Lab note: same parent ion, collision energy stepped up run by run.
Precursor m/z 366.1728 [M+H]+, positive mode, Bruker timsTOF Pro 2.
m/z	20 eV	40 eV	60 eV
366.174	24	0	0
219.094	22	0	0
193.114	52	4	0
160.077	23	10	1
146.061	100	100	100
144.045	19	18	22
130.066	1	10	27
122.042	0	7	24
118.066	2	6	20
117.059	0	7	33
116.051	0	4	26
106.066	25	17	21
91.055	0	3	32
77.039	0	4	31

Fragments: 219.094 C12H12FN2O+, 193.114 C11H14FN2+, 122.042 C7H5FN+, 118.066 C8H8N+, 77.039 C6H5+
Formula: C20H20FN5O
Smiles: CC1CN(c2cccc(F)c2)CCN1C(=O)c1cn(-c2ccccc2)nn1
